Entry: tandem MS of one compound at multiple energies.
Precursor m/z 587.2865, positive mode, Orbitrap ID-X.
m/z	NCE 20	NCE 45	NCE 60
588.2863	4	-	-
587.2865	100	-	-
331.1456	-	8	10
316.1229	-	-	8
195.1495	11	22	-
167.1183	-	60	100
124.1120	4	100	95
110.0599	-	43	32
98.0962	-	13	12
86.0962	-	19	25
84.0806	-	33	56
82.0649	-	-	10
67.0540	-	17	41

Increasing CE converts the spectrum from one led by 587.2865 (C33H39N4O6+) to one led by 167.1183 (C9H15N2O+).
- What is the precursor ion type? [M+H]+
- What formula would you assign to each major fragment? 195.1495 C11H19N2O+; 167.1183 C9H15N2O+; 124.1120 C8H14N+; 110.0599 C6H8NO+; 98.0962 C6H12N+; 86.0962 C5H12N+; 84.0806 C5H10N+; 67.0540 C5H7+
- Elemental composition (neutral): C33H38N4O6
- Classify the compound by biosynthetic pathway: Alkaloids / Tryptophan alkaloids
- Compound: irinotecan
- Report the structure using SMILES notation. CCc1c2c(nc3ccc(OC(=O)N4CCC(N5CCCCC5)CC4)cc13)-c1cc3c(c(=O)n1C2)COC(=O)C3(O)CC
